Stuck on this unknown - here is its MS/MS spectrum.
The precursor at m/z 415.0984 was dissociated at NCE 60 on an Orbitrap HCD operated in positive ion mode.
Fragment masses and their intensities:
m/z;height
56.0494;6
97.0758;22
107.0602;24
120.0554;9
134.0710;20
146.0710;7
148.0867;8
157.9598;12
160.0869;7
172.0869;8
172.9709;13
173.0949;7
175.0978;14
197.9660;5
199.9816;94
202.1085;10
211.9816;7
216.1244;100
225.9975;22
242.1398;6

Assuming [M+H]+, subtracting the adduct gives 415.0984 - 1.0073 = 414.0911 Da for the neutral.
Allowing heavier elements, C17H19BrN8 fits at -1.2 ppm (RDBE 12).
Fragments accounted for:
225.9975 C8H9BrN3+, loss of C9H11N5
216.1244 C11H14N5+, loss of C6H6BrN3
199.9816 C6H7BrN3+, loss of C11H13N5
134.0710 C7H8N3+, loss of C10H12BrN5
97.0758 C5H9N2+, loss of C12H11BrN6
Substructure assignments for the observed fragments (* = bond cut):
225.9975 *CCN(CC*)c1ncc(Br)cn1
97.0758 *n1nc(C)cc1C
Formula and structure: C17H19BrN8; Cc1cc(C)n(-c2ccc(N3CCN(c4ncc(Br)cn4)CC3)nn2)n1
